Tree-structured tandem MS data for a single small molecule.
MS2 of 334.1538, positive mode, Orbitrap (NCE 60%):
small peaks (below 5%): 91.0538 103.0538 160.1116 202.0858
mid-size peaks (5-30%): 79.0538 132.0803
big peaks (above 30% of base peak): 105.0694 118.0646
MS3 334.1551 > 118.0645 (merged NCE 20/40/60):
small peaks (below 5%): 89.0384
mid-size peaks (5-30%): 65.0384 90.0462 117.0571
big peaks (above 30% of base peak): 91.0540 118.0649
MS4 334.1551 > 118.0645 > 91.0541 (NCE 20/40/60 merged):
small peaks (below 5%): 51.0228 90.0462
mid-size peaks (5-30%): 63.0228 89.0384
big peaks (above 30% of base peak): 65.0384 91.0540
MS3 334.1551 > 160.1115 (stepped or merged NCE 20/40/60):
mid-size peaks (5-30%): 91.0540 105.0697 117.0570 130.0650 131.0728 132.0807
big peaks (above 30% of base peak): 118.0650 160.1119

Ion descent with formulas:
C20H20N3O2+ -(C12H12N2O2)-> C8H8N+ -(CHN)-> C7H7+
C20H20N3O2+ -(C9H6N2O2)-> C11H14N+
Which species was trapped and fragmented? [M+H]+. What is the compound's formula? C20H19N3O2. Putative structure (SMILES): COc1c(C#N)cc(C#N)cc1OCCCN1Cc2ccccc2C1.
